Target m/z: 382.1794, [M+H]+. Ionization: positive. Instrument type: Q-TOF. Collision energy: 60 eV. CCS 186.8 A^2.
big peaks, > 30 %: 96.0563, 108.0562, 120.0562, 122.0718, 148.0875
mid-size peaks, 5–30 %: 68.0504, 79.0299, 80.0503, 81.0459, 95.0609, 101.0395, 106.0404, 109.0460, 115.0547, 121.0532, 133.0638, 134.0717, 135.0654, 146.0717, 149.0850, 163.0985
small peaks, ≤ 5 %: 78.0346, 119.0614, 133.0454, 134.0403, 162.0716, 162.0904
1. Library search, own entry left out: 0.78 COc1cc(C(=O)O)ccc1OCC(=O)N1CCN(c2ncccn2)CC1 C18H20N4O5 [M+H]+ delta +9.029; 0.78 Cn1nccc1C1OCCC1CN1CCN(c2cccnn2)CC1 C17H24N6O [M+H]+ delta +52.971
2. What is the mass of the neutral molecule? 381.1713
3. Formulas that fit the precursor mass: C19H20FN7O (+2.1 ppm), C17H30F2NO2PS (+4.8 ppm), C18H27F4NOS (-7.4 ppm), C12H27ClF3N5O3 (-8.7 ppm); 72 CHNOPSFCl formulas within 10 ppm
4. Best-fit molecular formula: C19H20FN7O
5. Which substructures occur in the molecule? amide, benzene ring, piperazine, pyrimidine, aryl fluoride
6. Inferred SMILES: CC(C(=O)N1CCN(c2ncccn2)CC1)n1cc(-c2ccccc2F)nn1
